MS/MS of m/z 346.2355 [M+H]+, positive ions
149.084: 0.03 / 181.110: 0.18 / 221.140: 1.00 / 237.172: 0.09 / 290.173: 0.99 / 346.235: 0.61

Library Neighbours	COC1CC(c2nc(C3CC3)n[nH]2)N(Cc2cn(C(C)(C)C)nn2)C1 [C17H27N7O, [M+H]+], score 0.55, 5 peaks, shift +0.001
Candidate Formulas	C17H27N7O (+1.5 ppm), C16H32ClN5O (-3.8 ppm), C16H31N3O5 (+5.4 ppm), C21H31NO3 (-6.3 ppm); 17 CHNOPSFCl formulas within 10 ppm
Formula	C17H27N7O
Fragments	290.173 C13H20N7O+, 221.140 C11H17N4O+, 181.110 C8H13N4O+
Smiles	COC1CC(c2nc(C3CC3)n[nH]2)N(Cc2ncnn2C(C)(C)C)C1
Instrument	Bruker timsTOF Pro 2
Collision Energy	20 eV
Ccs	185.2
